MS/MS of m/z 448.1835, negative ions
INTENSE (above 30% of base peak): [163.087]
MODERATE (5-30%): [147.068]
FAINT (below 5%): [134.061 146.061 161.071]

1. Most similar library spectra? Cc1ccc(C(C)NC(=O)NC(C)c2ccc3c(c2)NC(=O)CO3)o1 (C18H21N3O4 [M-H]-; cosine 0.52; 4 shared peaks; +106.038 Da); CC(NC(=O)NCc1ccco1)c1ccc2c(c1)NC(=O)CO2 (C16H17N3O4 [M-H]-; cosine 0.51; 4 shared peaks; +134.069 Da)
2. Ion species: [M-H]-
3. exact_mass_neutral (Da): 449.1926
4. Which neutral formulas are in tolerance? C18H29F2N5O4S (-0.1 ppm), C17H31ClF3N3O5 (+0.8 ppm), C27H29FNO2P (-2.7 ppm), C13H24F5N9O3 (-3.2 ppm), C23H26F3N3O3 (-4.1 ppm); 88 CHNOPSFCl formulas within 5 ppm
5. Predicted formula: C23H26F3N3O3
6. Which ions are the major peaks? 163.087 C9H11N2O-, 147.068 C9H9NO-, 134.061 C8H8NO-
7. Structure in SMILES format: O=C(NCc1cc2c([nH]c1=O)CCC2)NC(c1cccc(C(F)(F)F)c1)C1CCOCC1
8. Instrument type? Orbitrap ID-X
9. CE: 60% (normalized)
